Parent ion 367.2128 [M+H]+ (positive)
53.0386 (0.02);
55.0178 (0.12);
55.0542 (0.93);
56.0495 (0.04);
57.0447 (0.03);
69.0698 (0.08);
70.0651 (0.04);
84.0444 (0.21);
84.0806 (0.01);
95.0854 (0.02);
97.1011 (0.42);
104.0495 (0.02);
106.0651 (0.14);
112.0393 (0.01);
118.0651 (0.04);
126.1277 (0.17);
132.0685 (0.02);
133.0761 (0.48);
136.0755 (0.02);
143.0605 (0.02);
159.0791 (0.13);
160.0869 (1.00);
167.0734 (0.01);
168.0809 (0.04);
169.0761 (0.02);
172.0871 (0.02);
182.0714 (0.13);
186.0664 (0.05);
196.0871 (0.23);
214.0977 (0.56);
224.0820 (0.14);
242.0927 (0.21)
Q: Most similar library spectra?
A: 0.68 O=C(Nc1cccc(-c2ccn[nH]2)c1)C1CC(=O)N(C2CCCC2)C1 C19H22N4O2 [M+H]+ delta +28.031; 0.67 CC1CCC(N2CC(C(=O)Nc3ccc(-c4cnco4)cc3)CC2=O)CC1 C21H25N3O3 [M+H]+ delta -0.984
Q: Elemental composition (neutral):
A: C21H26N4O2
Q: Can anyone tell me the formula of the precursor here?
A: C21H27N4O2+
Q: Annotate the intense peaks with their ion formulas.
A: 214.0977 C12H12N3O+; 160.0869 C9H10N3+; 55.0542 C4H7+
Q: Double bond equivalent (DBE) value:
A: 11
Q: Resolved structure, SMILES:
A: CC1CCC(N2CC(C(=O)Nc3cn[nH]c3-c3ccccc3)CC2=O)CC1
Q: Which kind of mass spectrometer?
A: Orbitrap ID-X
Q: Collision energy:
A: NCE 60
